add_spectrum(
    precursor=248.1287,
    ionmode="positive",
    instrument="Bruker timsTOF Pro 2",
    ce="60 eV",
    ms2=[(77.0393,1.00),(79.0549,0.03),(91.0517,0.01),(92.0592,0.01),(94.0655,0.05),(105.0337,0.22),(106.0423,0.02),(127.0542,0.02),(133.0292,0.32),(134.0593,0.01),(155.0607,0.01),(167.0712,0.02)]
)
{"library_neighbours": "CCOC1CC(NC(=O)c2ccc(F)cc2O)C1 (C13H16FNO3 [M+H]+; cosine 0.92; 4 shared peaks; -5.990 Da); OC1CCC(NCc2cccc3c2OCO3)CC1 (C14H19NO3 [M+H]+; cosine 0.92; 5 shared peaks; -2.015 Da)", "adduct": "[M+H]+", "formula": "C14H17NO3", "smiles": "C=C1CCN(C(=O)c2ccc(O)c(CO)c2)CC1", "name": "2-(hydroxymethyl)-4-(4-methylidenepiperidine-1-carbonyl)phenol"}
